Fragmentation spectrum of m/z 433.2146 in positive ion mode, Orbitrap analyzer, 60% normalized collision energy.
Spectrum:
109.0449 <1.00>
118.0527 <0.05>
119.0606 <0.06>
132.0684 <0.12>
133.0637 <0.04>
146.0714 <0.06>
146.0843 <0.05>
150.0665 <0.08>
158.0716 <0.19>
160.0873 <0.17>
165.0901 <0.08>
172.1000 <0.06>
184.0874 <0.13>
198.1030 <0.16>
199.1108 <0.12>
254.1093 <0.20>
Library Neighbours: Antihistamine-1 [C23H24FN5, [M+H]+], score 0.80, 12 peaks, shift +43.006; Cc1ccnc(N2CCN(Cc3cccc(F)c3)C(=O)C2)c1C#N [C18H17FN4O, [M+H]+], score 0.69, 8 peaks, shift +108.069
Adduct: [M+H]+
Candidate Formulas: C24H25FN6O (-0.1 ppm), C25H33ClO4 (+1.4 ppm), C23H29FN2O5 (+2.9 ppm), C22H30FN4O2P (-4.0 ppm), C16H29F5N6S (-4.9 ppm); 69 CHNOPSFCl formulas within 5 ppm
Formula: C24H25FN6O
Fragments: 254.1093 C15H13FN3+; 198.1030 C12H12N3+; 160.0873 C9H10N3+; 158.0716 C9H8N3+; 109.0449 C7H6F+
Class: Organoheterocyclic compounds / Benzimidazoles
Smiles: CN(c1nccc(=O)[nH]1)C1CCN(c2nc3ccccc3n2Cc2ccc(F)cc2)CC1
Name: Mizolastine
